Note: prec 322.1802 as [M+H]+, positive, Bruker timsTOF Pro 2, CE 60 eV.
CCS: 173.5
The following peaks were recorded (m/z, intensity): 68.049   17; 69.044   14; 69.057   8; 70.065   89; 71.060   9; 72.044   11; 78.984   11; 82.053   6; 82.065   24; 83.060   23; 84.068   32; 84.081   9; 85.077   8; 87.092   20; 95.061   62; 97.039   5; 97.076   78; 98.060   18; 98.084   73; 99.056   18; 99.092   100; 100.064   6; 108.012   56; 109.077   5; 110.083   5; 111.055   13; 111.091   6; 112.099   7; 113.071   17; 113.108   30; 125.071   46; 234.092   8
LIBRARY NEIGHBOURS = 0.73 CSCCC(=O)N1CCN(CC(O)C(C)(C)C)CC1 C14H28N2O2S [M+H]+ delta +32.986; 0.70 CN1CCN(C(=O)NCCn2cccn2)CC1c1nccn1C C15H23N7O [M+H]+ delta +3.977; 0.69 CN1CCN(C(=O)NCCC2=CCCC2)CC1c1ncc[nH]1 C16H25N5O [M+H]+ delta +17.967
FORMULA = C13H27N3O4S
RDBE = 2
SMILES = CC(C)(C)C(O)CN1CCN(C(=O)CNS(C)(=O)=O)CC1
